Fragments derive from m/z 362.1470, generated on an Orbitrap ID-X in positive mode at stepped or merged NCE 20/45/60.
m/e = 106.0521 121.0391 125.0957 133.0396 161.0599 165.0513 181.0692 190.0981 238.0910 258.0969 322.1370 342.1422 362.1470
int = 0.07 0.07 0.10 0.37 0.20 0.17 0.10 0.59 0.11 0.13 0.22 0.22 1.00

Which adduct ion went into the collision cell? [M+H]+. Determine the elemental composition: C19H18F3N3O. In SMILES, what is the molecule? O=C(NC1CC1)c1ccc(N2CCc3cccc(C(F)(F)F)c3C2)nc1.
